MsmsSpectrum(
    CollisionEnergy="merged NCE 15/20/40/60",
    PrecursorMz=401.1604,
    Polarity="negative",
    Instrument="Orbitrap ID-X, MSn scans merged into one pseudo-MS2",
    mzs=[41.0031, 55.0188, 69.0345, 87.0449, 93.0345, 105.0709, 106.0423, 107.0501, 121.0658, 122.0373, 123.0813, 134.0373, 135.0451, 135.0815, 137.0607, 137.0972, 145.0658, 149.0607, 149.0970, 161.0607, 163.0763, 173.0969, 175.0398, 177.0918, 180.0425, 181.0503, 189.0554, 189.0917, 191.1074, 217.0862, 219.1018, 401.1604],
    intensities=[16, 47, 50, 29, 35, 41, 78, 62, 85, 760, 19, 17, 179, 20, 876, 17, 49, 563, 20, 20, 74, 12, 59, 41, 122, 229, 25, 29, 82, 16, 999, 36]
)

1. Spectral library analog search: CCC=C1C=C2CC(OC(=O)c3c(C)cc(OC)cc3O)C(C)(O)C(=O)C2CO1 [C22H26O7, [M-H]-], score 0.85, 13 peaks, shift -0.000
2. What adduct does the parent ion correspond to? [M-H]-
3. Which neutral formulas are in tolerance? C22H26O7 (-0.4 ppm), C17H35ClO4S2 (+2.9 ppm), C16H27F4N2O3P (-4.6 ppm); 61 CHNOPSFCl formulas within 5 ppm
4. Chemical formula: C22H26O7
5. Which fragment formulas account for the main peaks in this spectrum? 219.1018 C13H15O3-, 181.0503 C9H9O4-, 149.0607 C9H9O2-, 137.0607 C8H9O2-, 122.0373 C7H6O2-
6. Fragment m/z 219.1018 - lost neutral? C9H10O4
7. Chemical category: Organoheterocyclic compounds / Azaphilones
8. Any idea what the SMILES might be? CCCC1=CC2=C(CO1)C(=O)C(C)(OC(=O)c1c(C)cc(OC)cc1O)C(O)C2
